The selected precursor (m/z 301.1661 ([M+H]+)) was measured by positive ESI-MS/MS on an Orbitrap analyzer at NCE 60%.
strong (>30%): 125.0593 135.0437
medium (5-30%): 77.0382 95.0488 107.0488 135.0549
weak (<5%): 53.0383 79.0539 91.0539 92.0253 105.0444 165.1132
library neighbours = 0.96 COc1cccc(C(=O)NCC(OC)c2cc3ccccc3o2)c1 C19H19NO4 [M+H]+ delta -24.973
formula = C16H20N4O2
fragments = 135.0437 C8H7O2+, 107.0488 C7H7O+, 95.0488 C6H7O+, 79.0539 C6H7+, 77.0382 C6H5+
diagnostic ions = 135.0437 = methylenedioxybenzyl or methoxybenzoyl; 77.0382 = phenyl
groups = amide, methoxy, benzene ring
smiles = c1c(OC)cccc1C(=O)N1CCn2c(nnc2C(C)C)C1
name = 7-(3-METHOXYBENZOYL)-3-(PROPAN-2-YL)-5H,6H,7H,8H-[1,2,4]TRIAZOLO[4,3-A]PYRAZINE
